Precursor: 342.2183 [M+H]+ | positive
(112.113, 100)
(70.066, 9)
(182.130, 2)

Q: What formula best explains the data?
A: C20H27N3O2
Q: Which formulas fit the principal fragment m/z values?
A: 112.113 C7H14N+; 70.066 C4H8N+
Q: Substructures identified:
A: methoxy; tertiary amine; benzene ring; pyrrolidine
Q: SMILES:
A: c1ccc(OC)cc1C1(c2noc(C3CCCN3CCC)n2)CCC1
Q: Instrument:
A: Bruker timsTOF Pro 2
Q: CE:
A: stepped 20/40/60 eV
Q: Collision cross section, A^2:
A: 186.1
